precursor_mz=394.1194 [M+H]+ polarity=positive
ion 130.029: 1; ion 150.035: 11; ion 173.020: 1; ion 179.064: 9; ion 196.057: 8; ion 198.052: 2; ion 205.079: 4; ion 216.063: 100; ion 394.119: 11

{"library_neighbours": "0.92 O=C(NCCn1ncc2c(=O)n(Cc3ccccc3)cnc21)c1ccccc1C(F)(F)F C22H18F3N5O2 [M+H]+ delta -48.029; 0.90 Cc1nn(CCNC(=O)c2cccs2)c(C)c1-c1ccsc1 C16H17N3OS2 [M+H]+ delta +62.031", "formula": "C19H18F3N3OS", "groups": "amide, benzene ring, thiophene, pyrazole, trifluoromethyl", "smiles": "Cc1nn(CCNC(=O)c2ccccc2C(F)(F)F)c(C)c1-c1cccs1", "instrument": "Orbitrap ID-X", "collision_energy": "NCE 30"}
